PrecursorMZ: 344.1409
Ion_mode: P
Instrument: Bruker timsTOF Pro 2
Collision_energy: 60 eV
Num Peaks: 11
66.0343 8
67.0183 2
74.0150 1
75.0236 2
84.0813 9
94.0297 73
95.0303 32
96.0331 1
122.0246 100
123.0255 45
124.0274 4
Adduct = [M+H]+
Formula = C18H18FN3O3
Fragments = 84.0813 C5H10N+, 66.0343 C4H4N+
Smiles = O=C(NC1CCN(C(=O)c2cccnc2O)CC1)c1ccc(F)cc1
